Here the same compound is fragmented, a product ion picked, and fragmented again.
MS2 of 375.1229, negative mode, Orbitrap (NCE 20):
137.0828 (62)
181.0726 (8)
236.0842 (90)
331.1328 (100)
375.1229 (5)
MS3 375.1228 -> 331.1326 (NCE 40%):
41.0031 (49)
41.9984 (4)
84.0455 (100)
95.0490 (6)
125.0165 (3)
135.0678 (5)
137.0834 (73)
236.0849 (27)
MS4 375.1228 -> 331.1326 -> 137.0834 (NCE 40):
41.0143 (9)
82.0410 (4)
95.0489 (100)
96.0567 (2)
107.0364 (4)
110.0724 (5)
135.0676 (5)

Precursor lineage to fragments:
C18H20ClN4O3- -(CO2)-> C17H20ClN4O- -(C11H11ClO)-> C6H9N4-
adduct: [M-H]-
formula: C18H21ClN4O3
smiles: N1(C(=O)CC(C)Cc2ccc(Cl)cc2)Cc2nnc(C)n2CC1C(=O)O
